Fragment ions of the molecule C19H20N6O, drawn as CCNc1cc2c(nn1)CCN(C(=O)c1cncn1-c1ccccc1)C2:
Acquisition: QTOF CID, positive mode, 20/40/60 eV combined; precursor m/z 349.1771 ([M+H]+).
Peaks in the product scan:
{116.050, 16%}
{143.061, 5%} C9H7N2+
{145.077, 5%} C9H9N2+
{147.067, 3%} C7H7N4+
{148.075, 5%}
{149.082, 4%} C7H9N4+
{171.056, 28%} C10H7N2O+
{176.107, 8%}
{177.114, 43%} C9H13N4+
{349.178, 100%} C19H21N6O+
Ion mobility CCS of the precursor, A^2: 188.6
